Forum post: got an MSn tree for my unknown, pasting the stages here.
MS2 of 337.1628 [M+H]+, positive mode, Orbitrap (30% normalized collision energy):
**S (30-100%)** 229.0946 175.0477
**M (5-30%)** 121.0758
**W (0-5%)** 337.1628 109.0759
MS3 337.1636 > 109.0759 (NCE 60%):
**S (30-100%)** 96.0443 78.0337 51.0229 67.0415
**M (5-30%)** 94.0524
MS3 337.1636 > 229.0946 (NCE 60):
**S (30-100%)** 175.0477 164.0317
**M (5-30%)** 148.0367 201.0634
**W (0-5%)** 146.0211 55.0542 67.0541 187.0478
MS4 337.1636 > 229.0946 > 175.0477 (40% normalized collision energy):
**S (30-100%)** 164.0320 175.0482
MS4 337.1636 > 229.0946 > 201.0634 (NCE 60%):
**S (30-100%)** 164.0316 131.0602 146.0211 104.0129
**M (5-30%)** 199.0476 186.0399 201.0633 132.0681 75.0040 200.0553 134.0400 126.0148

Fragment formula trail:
C17H20F3N4+ -(C11H11F3N2)-> C6H9N2+
C17H20F3N4+ -(C6H8N2)-> C11H12F3N2+ -(C4H6)-> C7H6F3N2+
C17H20F3N4+ -(C6H8N2)-> C11H12F3N2+ -(C2H4)-> C9H8F3N2+
From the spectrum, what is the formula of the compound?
C17H19F3N4
Candidate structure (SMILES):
CN(c1ccccn1)C1CCN(c2ccc(C(F)(F)F)cn2)CC1
